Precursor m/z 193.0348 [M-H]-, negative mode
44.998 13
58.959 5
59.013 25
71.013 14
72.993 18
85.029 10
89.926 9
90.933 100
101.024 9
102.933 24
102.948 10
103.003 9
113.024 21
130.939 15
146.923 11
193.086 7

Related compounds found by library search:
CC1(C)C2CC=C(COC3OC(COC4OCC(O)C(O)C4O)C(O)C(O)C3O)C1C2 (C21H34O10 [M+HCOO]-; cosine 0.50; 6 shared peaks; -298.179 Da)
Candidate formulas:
C7H9ClF2N2 (-0.8 ppm), C5H5F3N4O (+2.7 ppm), C6H10O7 (-3.0 ppm), C7H11FO3S (+4.0 ppm)
Identify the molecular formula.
C6H10O7
MS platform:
Orbitrap ID-X, MSn scans merged into one pseudo-MS2
Collision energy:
merged NCE 20/30/40/60
